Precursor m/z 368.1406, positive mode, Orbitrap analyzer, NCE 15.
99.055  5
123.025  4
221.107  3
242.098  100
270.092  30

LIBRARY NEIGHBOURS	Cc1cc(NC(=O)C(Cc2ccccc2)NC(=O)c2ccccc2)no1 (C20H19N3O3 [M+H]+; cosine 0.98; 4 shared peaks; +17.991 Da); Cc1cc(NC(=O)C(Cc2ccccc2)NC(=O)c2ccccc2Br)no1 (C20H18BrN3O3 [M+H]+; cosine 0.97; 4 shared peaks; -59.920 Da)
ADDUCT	[M+H]+
NEUTRAL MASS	367.1332
CANDIDATE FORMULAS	C20H18FN3O3 (+0.3 ppm), C22H22ClNO2 (-1.6 ppm), C12H22FN5O5S (+2.1 ppm), C18H23FNO4P (-4.2 ppm); 43 CHNOPSFCl formulas within 5 ppm
FORMULA	C20H18FN3O3
FRAGMENTS	270.092 C16H13FNO2+; 242.098 C15H13FNO+; 99.055 C4H7N2O+
RDBE	13
SMILES	Cc1cc(NC(=O)C(Cc2ccccc2)NC(=O)c2ccccc2F)no1
